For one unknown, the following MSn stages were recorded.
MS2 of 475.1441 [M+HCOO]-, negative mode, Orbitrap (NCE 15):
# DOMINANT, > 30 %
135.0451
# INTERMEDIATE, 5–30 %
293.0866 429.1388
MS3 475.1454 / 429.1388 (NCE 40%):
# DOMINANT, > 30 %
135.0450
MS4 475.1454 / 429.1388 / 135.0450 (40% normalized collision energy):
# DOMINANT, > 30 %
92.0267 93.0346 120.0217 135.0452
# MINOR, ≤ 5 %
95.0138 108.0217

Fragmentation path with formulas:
C20H27O13-, minus CH2O2 gives C19H25O11-, minus C11H18O9 gives C8H7O2-
Assigned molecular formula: C19H26O11. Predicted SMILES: CC(=O)c1ccc(OC2OC(COC3OCC(O)C(O)C3O)C(O)C(O)C2O)cc1. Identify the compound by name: Bungeiside C. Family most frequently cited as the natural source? Asteraceae.
